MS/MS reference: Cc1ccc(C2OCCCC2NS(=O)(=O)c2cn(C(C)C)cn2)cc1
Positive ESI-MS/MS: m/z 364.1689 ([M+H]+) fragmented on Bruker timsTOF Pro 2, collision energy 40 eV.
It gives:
tall:
105.071 [C8H9+], 175.113 [C12H15O+]
medium:
173.039, 130.992 [C3H3N2O2S+], 146.098 [C10H12N+], 190.066, 147.105 [C10H13N+], 131.087 [C10H11+], 148.018, 171.093
short:
213.140, 145.102 [C11H13+], 119.050 [C8H7O+], 147.081 [C10H11O+]
Ion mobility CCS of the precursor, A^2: 183.1
